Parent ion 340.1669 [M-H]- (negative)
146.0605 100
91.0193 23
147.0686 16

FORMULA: C19H23N3O3
SMILES: [nH]1nc(C(=O)N2CCCc3cc(OC)ccc32)c2c1C(C)OC(C)C2
INSTRUMENT: Bruker timsTOF Pro 2
COLLISION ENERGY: 60 eV
CCS: 191.4
